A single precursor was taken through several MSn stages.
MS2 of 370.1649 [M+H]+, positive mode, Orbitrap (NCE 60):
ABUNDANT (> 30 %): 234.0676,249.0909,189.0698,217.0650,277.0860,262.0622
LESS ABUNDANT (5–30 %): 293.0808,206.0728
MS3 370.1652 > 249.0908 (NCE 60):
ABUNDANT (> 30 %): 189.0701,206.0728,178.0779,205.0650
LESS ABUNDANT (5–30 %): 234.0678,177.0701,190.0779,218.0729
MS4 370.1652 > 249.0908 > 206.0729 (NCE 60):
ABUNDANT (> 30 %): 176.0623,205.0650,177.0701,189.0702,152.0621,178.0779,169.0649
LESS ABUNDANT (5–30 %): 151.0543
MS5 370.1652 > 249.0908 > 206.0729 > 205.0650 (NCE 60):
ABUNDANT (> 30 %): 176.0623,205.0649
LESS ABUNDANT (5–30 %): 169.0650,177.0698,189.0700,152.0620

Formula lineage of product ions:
C21H24NO5+ -(C4H11NO3)-> C17H13O2+ -(C2H3O)-> C15H10O+ -(H)-> C15H9O+
{"formula": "C21H23NO5", "class": "Organoheterocyclic compounds > Benzazepines", "np_class": "Alkaloids; Tyrosine alkaloids; Isoquinoline alkaloids", "smiles": "C1Cc2cc(OC)c(O)cc2C2(OC)Cc3ccc4c(c3C2N1C)OCO4", "name": "Fumaritridine"}
